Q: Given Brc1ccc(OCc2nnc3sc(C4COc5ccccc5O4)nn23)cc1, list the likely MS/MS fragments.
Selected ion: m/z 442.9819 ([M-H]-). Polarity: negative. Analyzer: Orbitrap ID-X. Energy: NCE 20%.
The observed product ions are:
# major, > 30 %
170.9442
# moderate, 5–30 %
57.9751, 253.9271
# minor, ≤ 5 %
78.9186, 109.0288
